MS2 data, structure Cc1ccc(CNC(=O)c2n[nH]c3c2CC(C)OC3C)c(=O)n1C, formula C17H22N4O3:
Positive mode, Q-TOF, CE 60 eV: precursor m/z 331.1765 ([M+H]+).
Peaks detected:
strong (>30%): 108.082 [C7H10N+] 136.076 [C8H10NO+]
medium (5-30%): 92.051 [C6H6N+] 93.058 [C6H7N+] 106.066 [C7H8N+] 107.074 [C7H9N+]
weak (<5%): 77.040 79.055 124.077 [C7H10NO+]
